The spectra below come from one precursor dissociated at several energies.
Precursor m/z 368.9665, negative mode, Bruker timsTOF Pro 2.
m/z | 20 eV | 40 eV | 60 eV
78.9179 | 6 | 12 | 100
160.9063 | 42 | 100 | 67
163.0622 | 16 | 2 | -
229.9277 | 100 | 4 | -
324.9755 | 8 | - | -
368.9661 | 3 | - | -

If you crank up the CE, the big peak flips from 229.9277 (C7H5BrNOS-) to 78.9179 (Br-).
1. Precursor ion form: [M-H]-
2. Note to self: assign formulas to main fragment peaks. 229.9277 C7H5BrNOS-; 163.0622 C7H7N4O-; 160.9063 C4H2BrS-; 78.9179 Br-
3. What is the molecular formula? C12H11BrN4O3S
4. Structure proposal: c1(C(=O)N2Cc3nnc(C)n3CC2C(=O)O)sccc1Br
5. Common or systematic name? 7-(3-bromothiophene-2-carbonyl)-3-methyl-5H,6H,7H,8H-[1,2,4]triazolo[4,3-a]pyrazine-6-carboxylic acid
